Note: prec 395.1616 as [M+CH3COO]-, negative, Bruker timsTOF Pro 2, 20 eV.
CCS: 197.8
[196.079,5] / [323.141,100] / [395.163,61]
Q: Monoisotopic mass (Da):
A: 336.1474
Q: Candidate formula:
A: C20H20N2O3
Q: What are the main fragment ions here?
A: 323.141 C19H19N2O3-; 196.079 C13H10NO-
Q: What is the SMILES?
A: c12occ(CC(=O)NCc3cccc(C(N)=O)c3)c1ccc(C)c2C
